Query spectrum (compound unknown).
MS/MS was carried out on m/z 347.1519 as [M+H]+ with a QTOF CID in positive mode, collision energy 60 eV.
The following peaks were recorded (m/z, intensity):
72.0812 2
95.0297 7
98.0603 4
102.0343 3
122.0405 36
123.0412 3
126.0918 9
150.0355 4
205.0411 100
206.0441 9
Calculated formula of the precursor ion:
C17H20FN4O3+
Annotation, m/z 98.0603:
C5H8NO+
Q: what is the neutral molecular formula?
C17H19FN4O3
Degrees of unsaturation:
10
Substructures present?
amide; phenol; benzene ring; pyrrolidine; pyrazole; aryl fluoride
Elucidated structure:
O=C(NCCC(=O)N1CCCC1)c1nn(-c2ccccc2F)cc1O
